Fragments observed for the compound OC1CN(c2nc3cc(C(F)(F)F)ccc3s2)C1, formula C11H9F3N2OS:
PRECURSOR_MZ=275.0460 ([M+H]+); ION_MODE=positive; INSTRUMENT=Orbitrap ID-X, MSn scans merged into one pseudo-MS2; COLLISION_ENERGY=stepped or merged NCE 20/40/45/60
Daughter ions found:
125.0196 3
133.0259 2
135.0136 4
140.0305 7
145.0259 3
156.9917 9
162.0007 4
176.9980 6
180.0114 3
184.0027 31
203.0011 3
204.0089 48
219.0199 2
231.0198 100
245.0355 2
257.0354 4
275.0461 73
